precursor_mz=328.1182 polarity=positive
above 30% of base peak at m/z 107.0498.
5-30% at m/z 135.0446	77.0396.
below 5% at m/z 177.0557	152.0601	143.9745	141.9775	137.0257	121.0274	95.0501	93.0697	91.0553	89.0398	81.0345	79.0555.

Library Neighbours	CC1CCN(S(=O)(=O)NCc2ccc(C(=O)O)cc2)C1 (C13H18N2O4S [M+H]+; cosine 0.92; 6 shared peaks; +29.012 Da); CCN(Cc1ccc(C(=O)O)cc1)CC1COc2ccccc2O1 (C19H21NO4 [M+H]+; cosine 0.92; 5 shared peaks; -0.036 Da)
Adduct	[M+H]+
Neutral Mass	327.1107
Candidate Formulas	C18H17NO5 (+0.8 ppm), C12H23Cl2N3O3 (-2.2 ppm), C11H14FN7O4 (+5.5 ppm), C16H16F3NO3 (+8.2 ppm), C12H15F2N7S (+9.6 ppm); 55 CHNOPSFCl formulas within 10 ppm
Formula	C18H17NO5
Groups	carboxylic acid, amide, benzene ring
Smiles	O=C(O)c1ccc(CNC(=O)c2ccc3c(c2)OCCCO3)cc1
Instrument	Bruker timsTOF Pro 2
Collision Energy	60 eV
Ccs	184.6
